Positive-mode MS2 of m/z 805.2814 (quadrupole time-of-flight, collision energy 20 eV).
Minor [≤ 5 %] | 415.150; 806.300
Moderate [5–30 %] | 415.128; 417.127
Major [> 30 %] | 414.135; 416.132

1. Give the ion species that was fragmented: [2M+Na]+
2. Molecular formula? C20H23ClFN3O2
3. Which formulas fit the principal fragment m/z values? 414.135 C20H23ClFN3NaO2+
4. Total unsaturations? 10
